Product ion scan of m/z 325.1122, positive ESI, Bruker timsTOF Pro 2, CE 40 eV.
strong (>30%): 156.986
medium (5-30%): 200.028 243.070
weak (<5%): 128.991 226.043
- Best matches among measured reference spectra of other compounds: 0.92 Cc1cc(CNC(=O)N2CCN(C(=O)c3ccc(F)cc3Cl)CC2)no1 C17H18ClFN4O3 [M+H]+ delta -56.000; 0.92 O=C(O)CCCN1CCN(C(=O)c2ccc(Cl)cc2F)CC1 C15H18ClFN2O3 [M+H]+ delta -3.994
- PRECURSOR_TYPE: [M+H]+
- Candidate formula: C16H18ClFN2O2
- Compound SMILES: c1c(Cl)ccc(C(=O)N2CCN(C(=O)C3CCC3)CC2)c1F
